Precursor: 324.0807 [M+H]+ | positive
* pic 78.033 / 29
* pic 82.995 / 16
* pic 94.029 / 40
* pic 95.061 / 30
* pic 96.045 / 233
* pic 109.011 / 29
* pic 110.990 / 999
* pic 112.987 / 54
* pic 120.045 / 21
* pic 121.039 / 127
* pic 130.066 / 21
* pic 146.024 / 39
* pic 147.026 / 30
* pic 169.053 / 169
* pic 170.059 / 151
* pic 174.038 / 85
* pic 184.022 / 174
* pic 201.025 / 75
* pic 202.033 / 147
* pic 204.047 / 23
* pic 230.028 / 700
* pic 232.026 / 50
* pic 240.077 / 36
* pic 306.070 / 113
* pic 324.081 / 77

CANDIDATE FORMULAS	C17H13N3O2S (+1.8 ppm), C8H19ClFN3O5S (+5.0 ppm), C12H13F4N3OS (+5.8 ppm), C10H16ClFN5O2P (+6.2 ppm), C13H19ClFNO3S (-7.4 ppm); 72 CHNOPSFCl formulas within 10 ppm
FORMULA	C17H13N3O2S
FRAGMENTS	306.070 C17H12N3OS+; 230.028 C12H8NO2S+; 202.033 C11H8NOS+; 201.025 C11H7NOS+; 184.022 C11H6NS+; 174.038 C10H8NS+; 121.039 C6H5N2O+; 110.990 C5H3OS+
GROUPS	amide, benzene ring, pyridine, thiophene
SMILES	O=C(Nc1cccnc1)c1cccc(NC(=O)c2cccs2)c1
INSTRUMENT	Bruker timsTOF Pro 2
COLLISION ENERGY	40 eV
CCS	185.2
